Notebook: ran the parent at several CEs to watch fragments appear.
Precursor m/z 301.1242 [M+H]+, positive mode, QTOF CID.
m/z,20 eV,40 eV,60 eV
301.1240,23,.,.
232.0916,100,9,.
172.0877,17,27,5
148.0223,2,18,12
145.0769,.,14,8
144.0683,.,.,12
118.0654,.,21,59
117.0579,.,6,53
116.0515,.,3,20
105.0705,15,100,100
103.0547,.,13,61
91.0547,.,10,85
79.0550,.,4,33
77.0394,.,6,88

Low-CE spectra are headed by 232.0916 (C12H14N3S+); high-CE spectra are headed by 105.0705 (C8H9+).
1. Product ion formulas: 232.0916 C12H14N3S+; 172.0877 C10H10N3+; 118.0654 C8H8N+; 117.0579 C8H7N+; 105.0705 C8H9+; 103.0547 C8H7+; 91.0547 C7H7+; 79.0550 C6H7+
2. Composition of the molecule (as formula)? C14H16N6S
3. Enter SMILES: CCc1nsc(NCc2cccc(Cn3cncn3)c2)n1
